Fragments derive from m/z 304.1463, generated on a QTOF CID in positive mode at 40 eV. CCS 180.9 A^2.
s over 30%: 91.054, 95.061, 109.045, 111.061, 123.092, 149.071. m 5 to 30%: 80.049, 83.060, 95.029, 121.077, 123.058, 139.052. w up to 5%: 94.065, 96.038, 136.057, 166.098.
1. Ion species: [M+H]+
2. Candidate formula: C16H18FN3O2
3. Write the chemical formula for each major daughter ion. 149.071 C8H9N2O+; 111.061 C7H8F+; 109.045 C7H6F+
4. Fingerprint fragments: 109.045 = fluorobenzyl; 91.054 = benzyl/tropylium
5. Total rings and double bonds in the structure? 9
6. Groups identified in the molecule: amide; alcohol; benzene ring; pyrazole; aryl fluoride
7. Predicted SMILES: n1c(C2CC2)cc(C(=O)NCc2ccc(CO)c(F)c2)n1C
